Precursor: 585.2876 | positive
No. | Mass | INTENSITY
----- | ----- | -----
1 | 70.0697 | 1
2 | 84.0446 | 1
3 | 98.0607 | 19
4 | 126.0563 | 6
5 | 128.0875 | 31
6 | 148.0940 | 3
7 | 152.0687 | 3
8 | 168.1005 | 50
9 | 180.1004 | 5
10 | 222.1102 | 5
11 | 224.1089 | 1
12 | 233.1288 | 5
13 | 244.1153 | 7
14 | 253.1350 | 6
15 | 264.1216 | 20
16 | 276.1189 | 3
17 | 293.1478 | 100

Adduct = [2M+H]+
Neutral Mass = 292.1399
Formula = C13H19F3N2O2
Fragments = 168.1005 C7H13F3N+, 128.0875 C7H11FN+, 98.0607 C5H8NO+
Rdbe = 4
Smiles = CC1(C)C(C(F)(F)F)CCN1C(=O)C1CCC(=O)NC1
Instrument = Bruker timsTOF Pro 2
Collision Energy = 60 eV
Ccs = 226.0
